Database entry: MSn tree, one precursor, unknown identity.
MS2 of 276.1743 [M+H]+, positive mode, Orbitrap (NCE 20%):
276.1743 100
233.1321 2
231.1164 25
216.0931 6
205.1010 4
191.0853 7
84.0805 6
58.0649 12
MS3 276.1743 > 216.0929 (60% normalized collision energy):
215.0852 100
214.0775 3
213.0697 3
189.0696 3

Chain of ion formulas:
C20H22N+ -(C3H10N)-> C17H12+
{"formula": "C20H21N", "smiles": "CN(C)CCC=C1c2ccccc2C=Cc2ccccc21", "name": "cyclobenzaprine"}
